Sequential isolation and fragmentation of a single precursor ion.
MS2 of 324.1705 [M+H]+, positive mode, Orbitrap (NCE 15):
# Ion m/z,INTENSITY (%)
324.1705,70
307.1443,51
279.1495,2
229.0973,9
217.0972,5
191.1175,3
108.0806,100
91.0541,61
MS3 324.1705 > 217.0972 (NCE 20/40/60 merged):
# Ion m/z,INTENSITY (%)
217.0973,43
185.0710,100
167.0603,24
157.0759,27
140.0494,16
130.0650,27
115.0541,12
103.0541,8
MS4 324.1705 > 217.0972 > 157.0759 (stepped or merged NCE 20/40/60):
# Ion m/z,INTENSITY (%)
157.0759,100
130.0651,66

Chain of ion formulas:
C19H22N3O2+ -(C7H9N)-> C12H13N2O2+ -(C2H4O2)-> C10H9N2+
Formula	C19H21N3O2
Smiles	COCCn1ccc2c(NC(=O)NCc3ccccc3)cccc21
